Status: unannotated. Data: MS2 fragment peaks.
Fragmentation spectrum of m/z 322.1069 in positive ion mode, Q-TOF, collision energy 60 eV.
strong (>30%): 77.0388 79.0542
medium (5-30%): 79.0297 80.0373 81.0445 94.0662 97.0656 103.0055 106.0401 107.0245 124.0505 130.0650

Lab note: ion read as [M+H]+, so M = 322.1069 - 1.0073 = 321.0996 Da.
Elemental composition C14H16ClN5O2 (+1.2 ppm, RDBE 9), picked from 62 formulas within 10 ppm.
Peak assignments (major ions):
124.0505 C5H6N3O+, loss of C9H11ClN2O
107.0245 C5H3N2O+, loss of C9H14ClN3O
106.0401 C5H4N3+, loss of C9H13ClN2O2
103.0055 C3H4ClN2+, loss of C11H13N3O2
97.0656 C6H9O+, loss of C8H8ClN5O
81.0445 C4H5N2+, loss of C10H12ClN3O2
80.0373 C4H4N2+, loss of C10H13ClN3O2
79.0542 C6H7+, loss of C8H10ClN5O2
77.0388 C6H5+, loss of C8H12ClN5O2
Likely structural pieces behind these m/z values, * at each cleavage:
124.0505 *NC(=O)c1ccnnc1
107.0245 *C(=O)c1ccnnc1
103.0055 *n1cc(Cl)cn1
97.0656 *CC1CC(*)C(O)C1
So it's O=C(NC1CC(Cn2cc(Cl)cn2)CC1O)c1ccnnc1, which fits C14H16ClN5O2.
